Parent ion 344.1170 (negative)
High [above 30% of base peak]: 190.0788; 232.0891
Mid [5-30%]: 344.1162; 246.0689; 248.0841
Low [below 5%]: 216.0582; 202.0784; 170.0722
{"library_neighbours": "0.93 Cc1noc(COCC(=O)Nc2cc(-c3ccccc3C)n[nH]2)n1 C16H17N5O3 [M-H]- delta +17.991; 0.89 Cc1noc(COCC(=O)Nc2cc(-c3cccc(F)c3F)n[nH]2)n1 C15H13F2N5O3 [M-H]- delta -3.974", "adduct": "[M-H]-", "formula": "C16H16FN5O3", "fragments": "248.0841 C12H11FN3O2-; 246.0689 C12H9FN3O2-; 232.0891 C12H11FN3O-; 216.0582 C11H7FN3O-; 190.0788 C10H9FN3-", "groups": "amide; benzene ring; pyrazole; aryl fluoride", "smiles": "Cc1ccc(F)c(-c2cc(NC(=O)COCc3nc(C)no3)[nH]n2)c1", "instrument": "Bruker timsTOF Pro 2", "collision_energy": "stepped 20/40/60 eV", "ccs": "189.9"}
